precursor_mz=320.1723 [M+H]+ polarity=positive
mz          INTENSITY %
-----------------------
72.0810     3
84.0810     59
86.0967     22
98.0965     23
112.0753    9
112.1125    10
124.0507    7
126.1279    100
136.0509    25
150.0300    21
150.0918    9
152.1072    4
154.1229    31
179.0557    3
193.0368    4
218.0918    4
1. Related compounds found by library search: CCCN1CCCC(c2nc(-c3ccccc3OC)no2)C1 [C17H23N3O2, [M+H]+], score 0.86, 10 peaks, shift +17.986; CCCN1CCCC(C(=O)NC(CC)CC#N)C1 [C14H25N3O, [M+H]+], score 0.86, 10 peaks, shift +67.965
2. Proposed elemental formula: C15H21N5O3
3. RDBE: 8
4. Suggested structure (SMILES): CCCN1CCCC(c2nc(-c3cn(C)c(=O)[nH]c3=O)no2)C1
5. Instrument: Bruker timsTOF Pro 2
6. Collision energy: 40 eV
7. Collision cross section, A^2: 178.0
